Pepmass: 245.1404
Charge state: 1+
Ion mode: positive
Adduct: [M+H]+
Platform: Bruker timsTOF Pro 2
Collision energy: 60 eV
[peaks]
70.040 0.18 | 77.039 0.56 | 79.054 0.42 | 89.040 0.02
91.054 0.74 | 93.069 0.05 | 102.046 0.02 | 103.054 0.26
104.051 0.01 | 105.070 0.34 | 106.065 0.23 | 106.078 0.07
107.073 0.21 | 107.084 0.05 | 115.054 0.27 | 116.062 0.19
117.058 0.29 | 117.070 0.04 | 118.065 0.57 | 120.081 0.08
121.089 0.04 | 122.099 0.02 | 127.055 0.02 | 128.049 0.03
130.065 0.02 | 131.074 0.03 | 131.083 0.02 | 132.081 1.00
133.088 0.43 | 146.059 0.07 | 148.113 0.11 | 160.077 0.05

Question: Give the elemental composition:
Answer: C13H16N4O
Question: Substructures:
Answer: amide; benzene ring
Question: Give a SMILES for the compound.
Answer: n1(C(C)C(=O)Nc2cc(C)cc(C)c2)cncn1
